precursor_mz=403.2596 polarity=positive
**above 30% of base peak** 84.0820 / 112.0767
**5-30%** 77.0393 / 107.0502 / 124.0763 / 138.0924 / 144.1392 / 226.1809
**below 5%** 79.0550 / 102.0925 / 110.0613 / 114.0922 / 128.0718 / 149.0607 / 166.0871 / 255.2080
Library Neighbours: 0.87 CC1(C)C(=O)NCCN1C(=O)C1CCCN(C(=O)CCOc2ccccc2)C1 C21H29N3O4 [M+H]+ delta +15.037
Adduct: [M+H]+
Formula: C23H34N2O4
Fragments: 138.0924 C8H12NO+, 112.0767 C6H10NO+, 107.0502 C7H7O+, 84.0820 C5H10N+, 77.0393 C6H5+
Smiles: O(C(C)C)C1CCN(C(=O)C2CCCN(C(=O)CCOc3ccccc3)C2)CC1
Instrument: Bruker timsTOF Pro 2
Collision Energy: 60 eV
Ccs: 198.2
